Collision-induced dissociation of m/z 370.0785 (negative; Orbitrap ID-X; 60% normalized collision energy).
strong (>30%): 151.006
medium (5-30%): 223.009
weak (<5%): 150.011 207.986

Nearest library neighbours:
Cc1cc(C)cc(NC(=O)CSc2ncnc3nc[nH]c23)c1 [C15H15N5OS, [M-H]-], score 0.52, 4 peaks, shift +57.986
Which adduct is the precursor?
[M-H]-
Formula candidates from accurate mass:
C17H11F6N3 (+0.2 ppm), C19H18ClN3OS (-0.4 ppm), C15H16F2N3O4P (+3.0 ppm), C10H19Cl2N7O4 (-4.8 ppm); 65 CHNOPSFCl formulas within 5 ppm
What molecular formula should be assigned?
C19H18ClN3OS
Output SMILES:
c1ccc(Cl)cc1Nc1nc(CC(=O)NCCc2ccccc2)cs1
